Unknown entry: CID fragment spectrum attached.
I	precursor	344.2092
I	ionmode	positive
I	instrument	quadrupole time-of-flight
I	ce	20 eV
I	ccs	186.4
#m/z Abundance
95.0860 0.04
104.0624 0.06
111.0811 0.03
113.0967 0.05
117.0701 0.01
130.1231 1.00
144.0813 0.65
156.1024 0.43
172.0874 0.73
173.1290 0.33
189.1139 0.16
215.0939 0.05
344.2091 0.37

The [M+H]+ assignment implies a neutral mass of 344.2092 - 1.0073 = 343.2019 Da.
Mass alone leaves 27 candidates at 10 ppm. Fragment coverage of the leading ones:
C16H30N3O3P -1.6 ppm, 61%
C17H30ClN3O2 -2.1 ppm, 61%
C9H27FN9O2P +2.9 ppm, 100%
C18H25N5O2 +3.2 ppm, 100%
Tie-break: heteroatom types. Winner C18H25N5O2 (+3.2 ppm, RDBE 9); runner-up C9H27FN9O2P needs more element kinds.
Main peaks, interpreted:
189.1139 C10H13N4+, loss of C8H13NO2
173.1290 C8H17N2O2+, loss of C10H9N3
172.0874 C10H10N3+, loss of C8H16N2O2
156.1024 C8H14NO2+, loss of C10H12N4
130.1231 C7H16NO+, loss of C11H10N4O
113.0967 C7H13O+, loss of C11H13N5O
104.0624 C8H8+, loss of C10H18N5O2
Give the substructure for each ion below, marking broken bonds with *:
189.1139 *NC(C)c1ccc(-n2ccnn2)cc1
173.1290 *NC(=O)NCCC1CCCCO1
172.0874 *C(C)c1ccc(-n2ccnn2)cc1
156.1024 *C(=O)NCCC1CCCCO1
Thus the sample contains 3-[2-(oxan-2-yl)ethyl]-1-{1-[4-(1H-1,2,3-triazol-1-yl)phenyl]ethyl}urea (C18H25N5O2), drawn as c1cc(C(C)NC(=O)NCCC2CCCCO2)ccc1-n1ccnn1.
